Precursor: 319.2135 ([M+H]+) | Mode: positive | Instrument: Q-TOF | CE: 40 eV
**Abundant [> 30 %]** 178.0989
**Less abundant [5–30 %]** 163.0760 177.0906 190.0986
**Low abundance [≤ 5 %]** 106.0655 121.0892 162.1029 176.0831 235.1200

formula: C17H26N4O2
smiles: CCC(C)(CC)NC(=O)COc1nn(C)c2nc(C)cc(C)c12
